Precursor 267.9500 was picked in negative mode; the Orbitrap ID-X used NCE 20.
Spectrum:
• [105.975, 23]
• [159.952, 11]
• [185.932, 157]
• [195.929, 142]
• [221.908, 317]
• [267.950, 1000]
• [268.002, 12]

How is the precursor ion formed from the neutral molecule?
[M-H]-
Which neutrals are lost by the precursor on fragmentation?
C2H6O (ethanol) to 221.908
Neutral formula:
C7H8ClNO4S2
Deduced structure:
CCOC(=O)NS(=O)(=O)c1ccc(Cl)s1
